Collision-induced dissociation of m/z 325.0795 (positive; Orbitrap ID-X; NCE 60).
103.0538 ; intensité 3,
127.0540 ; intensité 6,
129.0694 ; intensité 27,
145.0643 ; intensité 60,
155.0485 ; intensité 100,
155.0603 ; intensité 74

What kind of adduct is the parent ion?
[M+H]+
Formula:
C18H13FN2OS
Any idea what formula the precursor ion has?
C18H14FN2OS+
MS2 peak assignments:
155.0485 C11H7O+; 129.0694 C10H9+; 127.0540 C10H7+
Best-matching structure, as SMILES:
O=C(NC(=S)Nc1ccccc1F)c1ccc2ccccc2c1
